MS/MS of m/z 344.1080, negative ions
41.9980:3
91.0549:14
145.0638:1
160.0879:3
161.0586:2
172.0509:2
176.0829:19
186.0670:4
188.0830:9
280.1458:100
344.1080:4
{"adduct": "[M-H]-", "candidate_formulas": "C10H25ClN5O2PS (-0.7 ppm), C17H19N3O3S (+1.6 ppm), C14H17F6NO2 (-3.1 ppm), C15H24NO4PS (-3.2 ppm); 36 CHNOPSFCl formulas within 5 ppm", "formula": "C17H19N3O3S", "precursor_ion": "C17H18N3O3S-", "fragments": "280.1458 C17H18N3O-, 188.0830 C10H10N3O-, 160.0879 C9H10N3-, 91.0549 C7H7-", "neutral_losses": "O2S (sulfur dioxide) to 280.1458", "smiles": "Cc1cc2c(cc1NC(=O)Cc1ccccc1)N(C)S(=O)(=O)N2C", "instrument": "Orbitrap ID-X", "collision_energy": "merged NCE 15/20/60"}
